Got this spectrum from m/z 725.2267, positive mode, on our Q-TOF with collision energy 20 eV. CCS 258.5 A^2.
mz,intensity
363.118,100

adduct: [2M+H]+
formula: C18H19FN2O3S
precursor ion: C36H39F2N4O6S2+
